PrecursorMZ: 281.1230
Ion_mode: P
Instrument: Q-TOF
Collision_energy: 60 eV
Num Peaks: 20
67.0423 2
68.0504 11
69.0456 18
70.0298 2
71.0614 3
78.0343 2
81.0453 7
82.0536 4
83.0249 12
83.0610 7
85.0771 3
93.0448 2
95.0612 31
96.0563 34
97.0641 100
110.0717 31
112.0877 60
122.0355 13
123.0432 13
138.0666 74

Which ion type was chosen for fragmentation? [M+H]+
Empirical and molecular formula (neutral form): C10H15F3N4O2
SMILES: O=C(NCCC(O)C(F)(F)F)Nc1cc(C)nn1C
